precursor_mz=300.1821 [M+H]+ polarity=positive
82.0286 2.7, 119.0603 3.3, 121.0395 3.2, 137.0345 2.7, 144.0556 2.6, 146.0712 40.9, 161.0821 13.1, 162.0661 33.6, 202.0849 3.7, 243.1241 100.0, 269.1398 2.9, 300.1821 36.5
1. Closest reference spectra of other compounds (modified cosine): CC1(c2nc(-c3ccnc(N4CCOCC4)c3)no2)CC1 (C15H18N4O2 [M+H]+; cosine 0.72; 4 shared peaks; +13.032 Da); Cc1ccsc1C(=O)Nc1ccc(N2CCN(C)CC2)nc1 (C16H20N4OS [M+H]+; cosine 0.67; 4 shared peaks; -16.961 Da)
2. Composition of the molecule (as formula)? C16H21N5O
3. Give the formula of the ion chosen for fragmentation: C16H22N5O+
4. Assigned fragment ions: 243.1241 C13H15N4O+, 202.0849 C10H10N4O+, 162.0661 C8H8N3O+, 161.0821 C8H9N4+, 146.0712 C8H8N3+
5. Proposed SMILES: CN1CCN(c2ccc(-c3noc(CC4CC4)n3)cn2)CC1
6. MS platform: Orbitrap ID-X, MSn scans merged into one pseudo-MS2
7. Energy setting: NCE 15/20/30/40/60 merged
